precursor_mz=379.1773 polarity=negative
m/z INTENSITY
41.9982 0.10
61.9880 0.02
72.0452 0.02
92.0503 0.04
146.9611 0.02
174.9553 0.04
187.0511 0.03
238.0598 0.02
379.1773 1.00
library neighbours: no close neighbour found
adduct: [M-H]-
candidate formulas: C21H32O2S2 (+0.5 ppm), C21H24N4O3 (-0.7 ppm), C9H24F4N10S (+0.9 ppm), C16H33ClN4S2 (+2.8 ppm); 34 CHNOPSFCl formulas within 5 ppm
formula: C21H24N4O3
precursor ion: C21H23N4O3-
fragments: 92.0503 C6H6N-, 41.9982 CNO-
diagnostic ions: 41.9982 = cyanate
rdbe: 12
smiles: CCC(=O)N1CCCN(C(=O)c2cccc(NC(=O)c3cccnc3)c2)CC1
name: N-[3-(4-propanoyl-1,4-diazepane-1-carbonyl)phenyl]pyridine-3-carboxamide
instrument: Orbitrap ID-X
collision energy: NCE 20/60 merged
